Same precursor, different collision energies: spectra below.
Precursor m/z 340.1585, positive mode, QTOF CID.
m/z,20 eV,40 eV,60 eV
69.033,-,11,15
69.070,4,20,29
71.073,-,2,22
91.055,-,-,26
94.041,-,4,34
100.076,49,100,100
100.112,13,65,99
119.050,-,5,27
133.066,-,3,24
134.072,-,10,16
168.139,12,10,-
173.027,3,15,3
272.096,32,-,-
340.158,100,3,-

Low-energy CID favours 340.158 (C17H26NO4S+), whereas high-energy CID favours 100.076 (C5H10NO+).
Question: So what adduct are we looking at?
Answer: [M+H]+
Question: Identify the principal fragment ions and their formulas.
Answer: 272.096 C12H18NO4S+, 173.027 C7H9O3S+, 168.139 C10H18NO+, 134.072 C9H10O+, 133.066 C9H9O+, 119.050 C8H7O+, 100.112 C6H14N+, 100.076 C5H10NO+
Question: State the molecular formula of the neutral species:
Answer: C17H25NO4S
Question: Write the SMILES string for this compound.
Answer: CC(C1CC1)N(C)C(=O)CCCOc1ccc(S(C)(=O)=O)cc1
